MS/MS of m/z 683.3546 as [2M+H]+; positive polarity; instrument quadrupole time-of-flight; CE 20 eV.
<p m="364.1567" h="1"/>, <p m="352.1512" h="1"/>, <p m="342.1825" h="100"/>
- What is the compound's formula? C19H23N3O3
